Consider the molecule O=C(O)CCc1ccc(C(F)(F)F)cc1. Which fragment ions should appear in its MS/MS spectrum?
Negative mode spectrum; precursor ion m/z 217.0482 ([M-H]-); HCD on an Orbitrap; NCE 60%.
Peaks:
Ion m/z, Rel. Int.
145.0266, 100
113.0393, 8
189.0163, 5
134.0356, 5
133.0455, 4
